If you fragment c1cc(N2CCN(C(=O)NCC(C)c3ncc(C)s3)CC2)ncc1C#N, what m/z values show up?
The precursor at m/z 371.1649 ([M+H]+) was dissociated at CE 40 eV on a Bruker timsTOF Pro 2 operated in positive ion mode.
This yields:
112.022 (3), 127.046 (7), 140.054 (61), 146.072 (9), 183.059 (100), 189.114 (4)
Collision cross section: 181.8
